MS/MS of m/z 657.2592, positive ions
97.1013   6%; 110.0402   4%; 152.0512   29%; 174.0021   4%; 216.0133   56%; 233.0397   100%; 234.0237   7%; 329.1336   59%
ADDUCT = [2M+H]+
FORMULA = C15H21FN2O3S
PRECURSOR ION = C30H43F2N4O6S2+
FRAGMENTS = 174.0021 C6H5FNO2S+; 110.0402 C6H5FN+; 97.1013 C7H13+
SMILES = CC(=O)Nc1cc(S(=O)(=O)NC2CCC(C)CC2)ccc1F
INSTRUMENT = Bruker timsTOF Pro 2
COLLISION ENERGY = 20/40/60 eV combined
CCS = 241.8
